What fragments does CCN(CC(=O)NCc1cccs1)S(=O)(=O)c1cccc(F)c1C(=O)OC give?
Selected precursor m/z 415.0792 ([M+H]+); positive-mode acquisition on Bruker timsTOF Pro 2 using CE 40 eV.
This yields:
# M/Z|RA|annotation
97.0113|1000|
99.0070|45|
153.0352|97|C8H6FO2+
216.9970|262|C8H6FO4S+
Collision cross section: 187.4
